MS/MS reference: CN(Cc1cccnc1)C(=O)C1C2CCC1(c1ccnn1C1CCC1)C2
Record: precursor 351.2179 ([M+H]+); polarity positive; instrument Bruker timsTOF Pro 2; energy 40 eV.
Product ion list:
92.050 ... 8
94.065 ... 14
123.092 ... 26
133.077 ... 100
145.077 ... 11
147.095 ... 33
159.092 ... 10
175.088 ... 51
187.124 ... 29
201.139 ... 12
229.134 ... 14
351.219 ... 15
